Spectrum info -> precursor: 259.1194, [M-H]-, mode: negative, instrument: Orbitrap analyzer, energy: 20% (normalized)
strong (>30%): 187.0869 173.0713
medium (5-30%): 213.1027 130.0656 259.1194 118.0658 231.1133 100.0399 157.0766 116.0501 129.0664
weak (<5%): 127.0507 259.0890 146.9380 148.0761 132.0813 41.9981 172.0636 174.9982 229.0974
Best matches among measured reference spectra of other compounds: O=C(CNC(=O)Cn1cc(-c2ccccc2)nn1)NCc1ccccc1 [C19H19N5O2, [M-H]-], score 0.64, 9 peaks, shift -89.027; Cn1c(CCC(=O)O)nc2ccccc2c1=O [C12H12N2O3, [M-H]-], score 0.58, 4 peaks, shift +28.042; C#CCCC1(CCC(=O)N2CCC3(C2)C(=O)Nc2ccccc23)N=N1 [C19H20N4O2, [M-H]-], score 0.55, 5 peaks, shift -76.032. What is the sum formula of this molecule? C13H16N4O2. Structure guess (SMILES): CC(O)CNC(=O)Cn1cc(-c2ccccc2)nn1.
